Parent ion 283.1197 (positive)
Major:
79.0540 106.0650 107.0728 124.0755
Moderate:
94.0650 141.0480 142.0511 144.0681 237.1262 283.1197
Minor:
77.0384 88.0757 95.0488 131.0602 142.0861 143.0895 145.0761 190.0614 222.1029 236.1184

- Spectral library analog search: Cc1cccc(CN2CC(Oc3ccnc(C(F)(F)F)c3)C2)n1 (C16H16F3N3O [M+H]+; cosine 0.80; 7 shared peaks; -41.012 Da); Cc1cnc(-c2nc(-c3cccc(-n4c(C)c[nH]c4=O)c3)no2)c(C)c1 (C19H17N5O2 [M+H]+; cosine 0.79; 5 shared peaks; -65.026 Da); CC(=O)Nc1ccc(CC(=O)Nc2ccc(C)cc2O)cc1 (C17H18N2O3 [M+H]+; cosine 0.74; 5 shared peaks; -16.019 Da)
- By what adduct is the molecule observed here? [M+H]+
- Possible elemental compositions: C9H20Cl2N6 (-0.8 ppm), C7H16ClFN8O (+1.6 ppm), C15H14N4O2 (+2.7 ppm), C13H19N2O3P (-3.2 ppm); 14 CHNOPSFCl formulas within 5 ppm
- Which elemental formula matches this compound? C15H14N4O2
- Assign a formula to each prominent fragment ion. 237.1262 C15H15N3+; 144.0681 C9H8N2+; 107.0728 C7H9N+; 106.0650 C7H8N+; 94.0650 C6H8N+
- Identify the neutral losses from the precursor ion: NO2 (a nitro radical) to 237.1262
- Give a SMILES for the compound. Cc1cccc(Cn2nc(C)c3c([N+](=O)[O-])cccc32)n1
- Instrument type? Orbitrap ID-X
- CE: 45% (normalized)
